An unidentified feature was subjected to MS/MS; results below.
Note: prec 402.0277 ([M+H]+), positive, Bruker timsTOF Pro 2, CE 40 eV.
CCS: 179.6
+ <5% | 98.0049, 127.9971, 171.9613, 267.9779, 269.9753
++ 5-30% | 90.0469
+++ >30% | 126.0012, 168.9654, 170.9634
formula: C18H16BrN3OS
name: N-[(4-bromophenyl)methyl]-4-methyl-N-[(pyridin-2-yl)methyl]-1,3-thiazole-5-carboxamide
smiles: Cc1ncsc1C(=O)N(Cc1ccc(Br)cc1)Cc1ccccn1
